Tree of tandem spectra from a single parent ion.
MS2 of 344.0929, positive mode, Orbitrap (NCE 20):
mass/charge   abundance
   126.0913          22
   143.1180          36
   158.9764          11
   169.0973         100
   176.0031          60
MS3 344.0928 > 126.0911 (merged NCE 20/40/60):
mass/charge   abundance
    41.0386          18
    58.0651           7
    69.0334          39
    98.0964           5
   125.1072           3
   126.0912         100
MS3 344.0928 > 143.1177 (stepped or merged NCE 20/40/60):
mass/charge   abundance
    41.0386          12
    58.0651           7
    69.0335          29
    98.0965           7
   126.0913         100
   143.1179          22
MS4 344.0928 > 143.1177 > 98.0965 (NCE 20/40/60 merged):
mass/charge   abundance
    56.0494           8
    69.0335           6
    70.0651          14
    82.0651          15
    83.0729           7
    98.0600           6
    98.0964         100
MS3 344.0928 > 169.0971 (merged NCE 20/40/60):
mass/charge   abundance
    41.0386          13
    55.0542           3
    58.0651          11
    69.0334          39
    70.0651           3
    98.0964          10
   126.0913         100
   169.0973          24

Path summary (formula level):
C15H20Cl2N3O2+ -(C8H8Cl2N2O)-> C7H12NO+
C15H20Cl2N3O2+ -(C8H5Cl2NO)-> C7H15N2O+ -(CH3NO)-> C6H12N+
C15H20Cl2N3O2+ -(C7H7Cl2N)-> C8H13N2O2+
{"adduct": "[M+H]+", "formula": "C15H19Cl2N3O2", "smiles": "CC(CN1CCCC1=O)NC(=O)NCc1cccc(Cl)c1Cl", "name": "1-[(2,3-dichlorophenyl)methyl]-3-[1-(2-oxopyrrolidin-1-yl)propan-2-yl]urea"}
